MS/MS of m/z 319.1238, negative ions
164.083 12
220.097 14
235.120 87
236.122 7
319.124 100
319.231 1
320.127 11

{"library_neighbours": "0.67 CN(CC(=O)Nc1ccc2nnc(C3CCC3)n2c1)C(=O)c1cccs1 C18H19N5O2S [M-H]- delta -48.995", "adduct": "[M-H]-", "neutral_mass": "320.1307", "candidate_formulas": "C15H20N4O2S (+1.2 ppm), C12H21FN4O3S (-2.4 ppm), C14H25Cl2F3 (+7.9 ppm); 47 CHNOPSFCl formulas within 10 ppm", "formula": "C15H20N4O2S", "precursor_ion": "C15H19N4O2S-", "fragments": "235.120 C11H15N4O2-, 220.097 C10H12N4O2-, 164.083 C8H10N3O-", "smiles": "CN(CC(=O)Nc1cc(C(C)(C)C)n[nH]1)C(=O)c1cccs1", "name": "N-(3-tert-butyl-1H-pyrazol-5-yl)-2-[N-methyl-1-(thiophen-2-yl)formamido]acetamide", "instrument": "Bruker timsTOF Pro 2", "collision_energy": "20 eV", "ccs": "183.7"}
